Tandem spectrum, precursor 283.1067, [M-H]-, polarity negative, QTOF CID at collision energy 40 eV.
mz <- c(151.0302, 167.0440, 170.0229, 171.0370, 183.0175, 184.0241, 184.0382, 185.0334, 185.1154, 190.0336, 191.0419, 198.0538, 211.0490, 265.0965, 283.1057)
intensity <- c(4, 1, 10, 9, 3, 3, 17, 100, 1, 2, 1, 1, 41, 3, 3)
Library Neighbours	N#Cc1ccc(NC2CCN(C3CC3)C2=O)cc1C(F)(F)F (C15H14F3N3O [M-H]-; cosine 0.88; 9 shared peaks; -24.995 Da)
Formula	C14H15F3N2O
Smiles	c1(NC2CCC(O)CC2)ccc(C#N)c(C(F)(F)F)c1
